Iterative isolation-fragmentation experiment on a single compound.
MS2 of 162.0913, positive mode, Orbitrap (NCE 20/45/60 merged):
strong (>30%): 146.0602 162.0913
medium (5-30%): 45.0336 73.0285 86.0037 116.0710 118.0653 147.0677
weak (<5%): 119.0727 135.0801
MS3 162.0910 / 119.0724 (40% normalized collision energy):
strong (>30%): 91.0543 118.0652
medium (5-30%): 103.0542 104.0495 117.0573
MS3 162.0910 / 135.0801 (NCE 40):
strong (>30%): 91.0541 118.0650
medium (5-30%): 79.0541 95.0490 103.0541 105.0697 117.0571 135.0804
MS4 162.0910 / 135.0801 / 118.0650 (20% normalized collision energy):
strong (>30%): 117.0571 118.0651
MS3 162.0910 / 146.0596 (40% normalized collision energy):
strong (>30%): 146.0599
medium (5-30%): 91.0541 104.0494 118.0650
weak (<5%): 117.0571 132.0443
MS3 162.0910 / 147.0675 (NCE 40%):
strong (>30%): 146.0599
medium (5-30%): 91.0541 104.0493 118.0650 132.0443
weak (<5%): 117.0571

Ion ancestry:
C10H12NO+, minus C2H3O gives C8H9N+
C10H12NO+, minus CHN gives C9H11O+
C10H12NO+, minus CH4 gives C9H8NO+
C10H12NO+, minus CH3 gives C9H9NO+
1. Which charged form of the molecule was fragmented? [M+H-2H2O]+
2. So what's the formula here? C10H15NO3
3. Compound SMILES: O=C(O)C1CC(=O)N(C2CCCC2)C1
